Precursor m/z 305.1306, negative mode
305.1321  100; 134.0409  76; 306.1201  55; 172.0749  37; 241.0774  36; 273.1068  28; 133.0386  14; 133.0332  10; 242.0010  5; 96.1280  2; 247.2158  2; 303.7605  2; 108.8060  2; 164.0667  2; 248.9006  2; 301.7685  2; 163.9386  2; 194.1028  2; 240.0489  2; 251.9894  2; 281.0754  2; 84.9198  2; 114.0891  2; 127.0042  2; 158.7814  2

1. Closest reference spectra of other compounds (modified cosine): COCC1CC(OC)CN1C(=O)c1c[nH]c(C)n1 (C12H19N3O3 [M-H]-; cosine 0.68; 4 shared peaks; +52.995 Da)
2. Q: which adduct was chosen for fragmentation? [M-H]-
3. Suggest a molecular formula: C16H19FN2O3
4. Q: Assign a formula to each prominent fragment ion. 273.1068 C15H14FN2O2-; 241.0774 C14H10FN2O-; 134.0409 C8H5FN-
5. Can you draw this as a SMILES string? COCC1CC(OC)CN1C(=O)c1cc2c(F)cccc2[nH]1
6. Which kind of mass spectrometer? Bruker timsTOF Pro 2
7. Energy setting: stepped 20/40/60 eV
8. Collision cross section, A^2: 233.4
